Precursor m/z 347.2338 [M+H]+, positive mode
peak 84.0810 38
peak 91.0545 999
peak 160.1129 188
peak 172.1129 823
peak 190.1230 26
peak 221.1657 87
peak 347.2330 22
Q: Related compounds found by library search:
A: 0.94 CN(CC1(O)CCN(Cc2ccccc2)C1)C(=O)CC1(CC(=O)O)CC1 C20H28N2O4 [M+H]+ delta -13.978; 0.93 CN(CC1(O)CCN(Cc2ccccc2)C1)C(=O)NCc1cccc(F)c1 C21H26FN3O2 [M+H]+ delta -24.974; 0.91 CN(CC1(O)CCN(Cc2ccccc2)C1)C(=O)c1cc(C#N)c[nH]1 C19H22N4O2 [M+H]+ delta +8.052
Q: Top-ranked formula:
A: C20H30N2O3
Q: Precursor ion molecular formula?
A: C20H31N2O3+
Q: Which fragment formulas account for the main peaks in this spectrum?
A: 221.1657 C13H21N2O+; 172.1129 C12H14N+; 160.1129 C11H14N+; 91.0545 C7H7+; 84.0810 C5H10N+
Q: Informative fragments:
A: 91.0545 = benzyl/tropylium
Q: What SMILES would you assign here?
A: c1ccccc1CN1CCC(O)(CN(C)C(=O)C2(O)CC(C)(C)C2)C1
Q: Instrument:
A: Bruker timsTOF Pro 2
Q: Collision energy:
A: 40 eV
Q: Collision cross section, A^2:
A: 188.6
